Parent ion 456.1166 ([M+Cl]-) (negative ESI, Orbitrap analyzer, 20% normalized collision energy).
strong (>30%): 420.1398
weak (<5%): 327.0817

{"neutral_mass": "421.1472", "formula": "C20H24FN3O4S", "fragments": "420.1398 C20H23FN3O4S-", "smiles": "CCN(CC)S(=O)(=O)c1cc(C(=O)NC(C)C(=O)Nc2ccccc2)ccc1F"}
